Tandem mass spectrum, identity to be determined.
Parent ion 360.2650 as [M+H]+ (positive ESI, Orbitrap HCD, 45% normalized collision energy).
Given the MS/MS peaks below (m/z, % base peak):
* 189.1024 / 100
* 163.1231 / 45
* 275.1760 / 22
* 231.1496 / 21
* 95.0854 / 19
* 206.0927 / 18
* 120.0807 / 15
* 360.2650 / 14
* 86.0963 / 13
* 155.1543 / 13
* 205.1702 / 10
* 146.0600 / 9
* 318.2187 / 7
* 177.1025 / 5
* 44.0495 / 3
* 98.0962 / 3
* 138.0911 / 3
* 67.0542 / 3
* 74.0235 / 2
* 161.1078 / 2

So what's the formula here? C21H33N3O2
SMILES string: CC(C)N1CCN(c2ccc(C(=O)NCC3CCCCC3O)cc2)CC1
